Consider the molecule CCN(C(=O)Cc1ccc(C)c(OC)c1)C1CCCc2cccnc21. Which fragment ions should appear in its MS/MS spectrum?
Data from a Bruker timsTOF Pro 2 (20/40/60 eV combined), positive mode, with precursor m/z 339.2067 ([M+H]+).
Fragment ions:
132.0814 100 C9H10N+
117.0578 27 C8H7N+
339.2070 17 C21H27N2O2+
135.0810 17 C9H11O+
177.1393 14 C11H17N2+
208.1339 9 C12H18NO2+
130.0657 7 C9H8N+
105.0701 3 C8H9+
